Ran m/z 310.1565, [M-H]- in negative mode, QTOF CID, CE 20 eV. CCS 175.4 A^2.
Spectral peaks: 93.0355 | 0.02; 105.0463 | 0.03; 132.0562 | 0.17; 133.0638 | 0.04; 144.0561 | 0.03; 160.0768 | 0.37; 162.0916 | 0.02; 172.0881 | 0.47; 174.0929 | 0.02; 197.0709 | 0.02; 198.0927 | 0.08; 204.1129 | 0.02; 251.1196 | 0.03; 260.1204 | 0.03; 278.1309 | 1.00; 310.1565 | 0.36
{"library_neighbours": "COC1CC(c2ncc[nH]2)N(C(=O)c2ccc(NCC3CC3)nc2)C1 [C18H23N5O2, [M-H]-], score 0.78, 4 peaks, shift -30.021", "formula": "C18H21N3O2", "precursor_ion": "C18H20N3O2-", "fragments": "278.1309 C17H16N3O-, 198.0927 C13H12NO-, 172.0881 C10H10N3-, 160.0768 C10H10NO-, 132.0562 C7H6N3-", "neutral_losses": "CH4O (methanol) to 278.1309", "rdbe": "10", "smiles": "c1(C2CC(OC)CN2CC2=Cc3ccccc3OC2)ncc[nH]1"}
